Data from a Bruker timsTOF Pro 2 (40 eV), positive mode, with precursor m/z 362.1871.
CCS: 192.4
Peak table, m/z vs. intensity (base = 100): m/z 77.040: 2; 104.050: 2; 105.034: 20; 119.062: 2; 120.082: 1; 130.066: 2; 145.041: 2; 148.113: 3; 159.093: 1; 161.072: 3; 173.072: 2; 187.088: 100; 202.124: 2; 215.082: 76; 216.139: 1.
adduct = [M+H]+
formula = C22H23N3O2
smiles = Cc1cccc2c1N(C(=O)CCCc1nnc(-c3ccccc3)o1)CCC2
name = 1-(8-methyl-1,2,3,4-tetrahydroquinolin-1-yl)-4-(5-phenyl-1,3,4-oxadiazol-2-yl)butan-1-one
